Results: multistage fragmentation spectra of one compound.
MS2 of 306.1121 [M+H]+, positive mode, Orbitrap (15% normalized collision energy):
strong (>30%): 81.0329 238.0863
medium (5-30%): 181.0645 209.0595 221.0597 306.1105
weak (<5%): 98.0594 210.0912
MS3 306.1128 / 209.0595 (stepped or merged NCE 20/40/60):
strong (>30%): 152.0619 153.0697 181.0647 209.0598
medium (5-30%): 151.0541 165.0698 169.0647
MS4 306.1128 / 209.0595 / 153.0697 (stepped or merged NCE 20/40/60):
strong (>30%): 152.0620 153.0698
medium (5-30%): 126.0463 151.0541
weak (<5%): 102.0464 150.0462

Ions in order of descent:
C19H16NO3+, minus C5H7NO gives C14H9O2+, minus C2O2 gives C12H9+
{"formula": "C19H15NO3", "smiles": "O=C(Cc1coc2ccc3ccccc3c12)NCc1ccco1"}
